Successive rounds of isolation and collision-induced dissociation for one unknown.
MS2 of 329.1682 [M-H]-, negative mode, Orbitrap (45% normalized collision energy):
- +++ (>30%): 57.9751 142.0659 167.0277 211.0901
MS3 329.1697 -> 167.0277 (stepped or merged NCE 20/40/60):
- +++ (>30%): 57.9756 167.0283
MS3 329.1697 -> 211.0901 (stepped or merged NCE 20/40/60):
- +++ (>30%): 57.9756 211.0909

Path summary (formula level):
C19H25N2OS- -(C12H18)-> C7H7N2OS-
C19H25N2OS- -(C9H10)-> C10H15N2OS-
- Formula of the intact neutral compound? C19H26N2OS
- What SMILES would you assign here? c1cc(C)cc(CSc2nc(=O)c(CCCCC)c(C)[nH]2)c1C
